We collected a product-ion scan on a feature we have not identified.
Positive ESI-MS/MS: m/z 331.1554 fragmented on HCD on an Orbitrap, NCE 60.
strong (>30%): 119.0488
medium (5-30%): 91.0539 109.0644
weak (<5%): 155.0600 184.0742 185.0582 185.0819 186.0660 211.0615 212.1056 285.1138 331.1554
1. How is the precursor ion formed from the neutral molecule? [M+H]+
2. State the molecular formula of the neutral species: C20H18N4O
3. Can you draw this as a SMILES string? CCn1nc(NC(=O)c2ccc(C)cc2)c2cc3ccccc3nc21
4. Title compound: N-(1-ethylpyrazolo[3,4-b]quinolin-3-yl)-4-methylbenzamide
